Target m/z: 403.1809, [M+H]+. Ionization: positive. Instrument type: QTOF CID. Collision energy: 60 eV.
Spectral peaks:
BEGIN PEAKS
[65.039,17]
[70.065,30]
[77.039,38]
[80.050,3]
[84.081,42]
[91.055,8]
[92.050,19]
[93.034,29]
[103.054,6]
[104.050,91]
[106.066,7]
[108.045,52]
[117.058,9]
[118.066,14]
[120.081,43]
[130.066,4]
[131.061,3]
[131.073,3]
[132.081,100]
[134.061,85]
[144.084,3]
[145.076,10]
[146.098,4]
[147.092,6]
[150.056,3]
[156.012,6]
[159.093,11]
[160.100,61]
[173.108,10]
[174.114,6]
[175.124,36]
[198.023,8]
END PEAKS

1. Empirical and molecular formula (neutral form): C20H26N4O3S
2. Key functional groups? amide; tertiary amine; aniline nitrogen; sulfonamide; benzene ring; piperazine
3. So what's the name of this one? N-(4-{[2-(4-phenylpiperazin-1-yl)ethyl]sulfamoyl}phenyl)acetamide
4. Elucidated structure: C(C)(=O)Nc1ccc(S(=O)(=O)NCCN2CCN(c3ccccc3)CC2)cc1
